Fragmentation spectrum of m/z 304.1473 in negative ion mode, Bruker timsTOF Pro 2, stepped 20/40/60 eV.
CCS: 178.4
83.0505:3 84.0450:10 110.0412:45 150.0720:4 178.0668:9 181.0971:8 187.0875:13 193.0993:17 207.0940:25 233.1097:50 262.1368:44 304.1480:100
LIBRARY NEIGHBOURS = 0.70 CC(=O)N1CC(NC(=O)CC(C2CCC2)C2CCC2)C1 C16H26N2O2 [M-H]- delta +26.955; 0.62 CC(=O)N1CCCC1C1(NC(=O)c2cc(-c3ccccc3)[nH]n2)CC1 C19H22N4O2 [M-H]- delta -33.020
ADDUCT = [M-H]-
CANDIDATE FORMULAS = C11H23F4N3S (-1.0 ppm), C16H20FN3O2 (+2.0 ppm), C15H25ClFNO2 (-4.0 ppm), C16H23N3OS (-5.3 ppm), C9H17F2N9O (+7.1 ppm); 20 CHNOPSFCl formulas within 10 ppm
FORMULA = C16H20FN3O2
FRAGMENTS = 262.1368 C14H17FN3O-; 233.1097 C13H14FN2O-; 110.0412 C6H5FN-
SMILES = CC(=O)N1CC(NC(=O)C2CCN(c3ccccc3F)C2)C1
